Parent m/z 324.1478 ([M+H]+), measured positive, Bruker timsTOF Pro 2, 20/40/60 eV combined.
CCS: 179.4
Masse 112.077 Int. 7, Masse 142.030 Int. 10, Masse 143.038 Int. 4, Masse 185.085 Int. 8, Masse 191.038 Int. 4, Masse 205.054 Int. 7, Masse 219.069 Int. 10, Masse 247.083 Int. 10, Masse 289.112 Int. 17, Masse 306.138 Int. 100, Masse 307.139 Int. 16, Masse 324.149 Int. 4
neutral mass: 323.1401
formula: C16H22ClN3O2
smiles: CCCNc1ccc(Cl)cc1NC(=O)C1CCCCC(=O)N1
